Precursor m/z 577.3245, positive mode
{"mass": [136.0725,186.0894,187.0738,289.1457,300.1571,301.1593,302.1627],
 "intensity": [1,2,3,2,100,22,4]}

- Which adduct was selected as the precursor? [2M+Na]+
- Predicted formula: C16H23NO3
- Parent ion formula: C32H46N2NaO6+
- Annotated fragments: 300.1571 C16H23NNaO3+
- Give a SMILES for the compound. CCC(C)(CC(=O)O)NC(=O)Cc1cc(C)ccc1C
- Instrument: Bruker timsTOF Pro 2
- CE: 20/40/60 eV combined
- Collision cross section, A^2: 231.0
